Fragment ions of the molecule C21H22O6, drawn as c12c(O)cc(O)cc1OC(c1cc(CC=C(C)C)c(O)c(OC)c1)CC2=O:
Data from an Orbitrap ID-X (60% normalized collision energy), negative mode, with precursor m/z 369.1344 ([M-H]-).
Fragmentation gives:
[65.0030 59]
[80.0265 19] C5H4O-
[83.0136 32]
[107.0136 82] C6H3O2-
[108.0215 100] C6H4O2-
[136.0164 83] C7H4O3-
[151.0034 90] C7H3O4-
[164.0113 60] C8H4O4-
